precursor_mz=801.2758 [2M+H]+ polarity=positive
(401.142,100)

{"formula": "C20H18F2N4O3", "fragments": "401.142 C20H19F2N4O3+", "instrument": "Bruker timsTOF Pro 2", "collision_energy": "40 eV", "ccs": "270.1"}
